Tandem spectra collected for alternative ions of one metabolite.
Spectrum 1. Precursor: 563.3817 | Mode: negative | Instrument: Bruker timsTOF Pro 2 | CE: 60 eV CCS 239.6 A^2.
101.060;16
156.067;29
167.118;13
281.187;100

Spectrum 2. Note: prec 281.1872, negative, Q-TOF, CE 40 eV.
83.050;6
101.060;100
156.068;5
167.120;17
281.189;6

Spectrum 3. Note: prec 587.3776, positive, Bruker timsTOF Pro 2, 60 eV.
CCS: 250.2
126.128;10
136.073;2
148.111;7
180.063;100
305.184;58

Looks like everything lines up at 282.1945 from 563.3817 as [2M-H]-, 282.1945 from 281.1872 as [M-H]-, 282.1942 from 587.3776 as [2M+Na]+ neutral.
Question: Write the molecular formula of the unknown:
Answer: C15H26N2O3
Question: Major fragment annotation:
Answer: from the [M-H]- precursor, 167.120 C9H15N2O-, 156.068 C7H10NO3-, 101.060 C5H9O2-, 83.050 C5H7O-
Question: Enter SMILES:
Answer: CC(C)C(CNC(=O)N1CCC(C2CC2)CC1)C(=O)O
Question: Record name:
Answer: 2-{[(4-cyclopropylpiperidine-1-carbonyl)amino]methyl}-3-methylbutanoic acid
